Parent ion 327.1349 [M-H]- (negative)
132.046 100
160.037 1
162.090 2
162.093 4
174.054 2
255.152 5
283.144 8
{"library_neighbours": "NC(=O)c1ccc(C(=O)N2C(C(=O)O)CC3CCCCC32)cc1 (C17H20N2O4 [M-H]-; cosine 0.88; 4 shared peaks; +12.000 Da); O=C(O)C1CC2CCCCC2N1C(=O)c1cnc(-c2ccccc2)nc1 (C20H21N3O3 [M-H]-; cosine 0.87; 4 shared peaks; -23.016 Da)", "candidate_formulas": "C18H20N2O4 (-0.4 ppm), C19H16N6 (-4.5 ppm), C21H19F3 (-5.2 ppm), C14H30ClO2PS (+8.9 ppm); 51 CHNOPSFCl formulas within 10 ppm", "formula": "C18H20N2O4", "smiles": "Cc1ccc2oc(C(=O)N3C(C(=O)O)CC4CCCCC43)cc2n1", "instrument": "Bruker timsTOF Pro 2", "collision_energy": "40 eV", "ccs": "184.7"}
